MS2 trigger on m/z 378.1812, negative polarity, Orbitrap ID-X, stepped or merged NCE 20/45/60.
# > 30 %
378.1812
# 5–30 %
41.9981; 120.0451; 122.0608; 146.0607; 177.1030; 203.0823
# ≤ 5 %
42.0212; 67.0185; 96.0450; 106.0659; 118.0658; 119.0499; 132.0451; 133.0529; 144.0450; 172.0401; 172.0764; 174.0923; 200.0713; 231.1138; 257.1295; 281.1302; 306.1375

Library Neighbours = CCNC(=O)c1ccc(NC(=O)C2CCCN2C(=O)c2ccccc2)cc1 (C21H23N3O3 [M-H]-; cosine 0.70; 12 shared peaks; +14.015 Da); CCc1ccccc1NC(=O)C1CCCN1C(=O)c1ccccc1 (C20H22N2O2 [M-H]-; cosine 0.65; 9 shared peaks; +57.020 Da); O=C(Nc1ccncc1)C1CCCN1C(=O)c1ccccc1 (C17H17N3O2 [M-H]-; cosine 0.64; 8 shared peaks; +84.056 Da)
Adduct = [M-H]-
Formula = C22H25N3O3
Diagnostic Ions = 41.9981 = cyanate
Rdbe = 12
Smiles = CN(C)C(=O)Cc1ccc(NC(=O)C2CCCN2C(=O)c2ccccc2)cc1
